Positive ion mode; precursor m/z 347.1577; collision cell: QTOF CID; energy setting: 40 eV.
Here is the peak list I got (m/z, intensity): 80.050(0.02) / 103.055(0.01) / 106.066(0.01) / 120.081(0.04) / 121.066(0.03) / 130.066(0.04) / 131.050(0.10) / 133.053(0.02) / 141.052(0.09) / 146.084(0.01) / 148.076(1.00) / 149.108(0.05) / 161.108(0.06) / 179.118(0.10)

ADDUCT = [M+H]+
NEUTRAL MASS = 346.1493
PRECURSOR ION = C19H21F2N2O2+
FRAGMENTS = 179.118 C10H15N2O+, 161.108 C10H13N2+, 141.052 C8H7F2+
FORMULA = C19H20F2N2O2
RDBE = 10
GROUPS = amide; benzene ring; pyridine; aryl fluoride
SMILES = CN(C(=O)CCc1cccc(F)c1F)C1CCOC1c1cccnc1
NAME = 3-(2,3-difluorophenyl)-N-methyl-N-[(2R,3S)-2-(pyridin-3-yl)oxolan-3-yl]propanamide
